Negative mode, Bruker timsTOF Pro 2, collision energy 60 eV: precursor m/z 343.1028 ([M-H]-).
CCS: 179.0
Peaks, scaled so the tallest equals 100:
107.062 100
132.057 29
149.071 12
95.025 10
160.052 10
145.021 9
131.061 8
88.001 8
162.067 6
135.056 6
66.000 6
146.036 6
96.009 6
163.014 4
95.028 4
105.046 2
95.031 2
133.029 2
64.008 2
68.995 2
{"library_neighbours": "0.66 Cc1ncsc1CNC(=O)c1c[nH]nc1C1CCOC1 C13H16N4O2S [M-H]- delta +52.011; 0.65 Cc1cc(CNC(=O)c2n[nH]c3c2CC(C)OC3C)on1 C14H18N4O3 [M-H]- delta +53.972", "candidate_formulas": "C14H15F3N4O3 (+1.3 ppm), C13H19F3O7 (+5.2 ppm), C14H18ClF5N2 (+6.4 ppm); 83 CHNOPSFCl formulas within 10 ppm", "formula": "C14H15F3N4O3", "groups": "amide, pyrazole, trifluoromethyl", "smiles": "CC1Cc2c(C(=O)NCc3cc(C(F)(F)F)no3)n[nH]c2C(C)O1"}
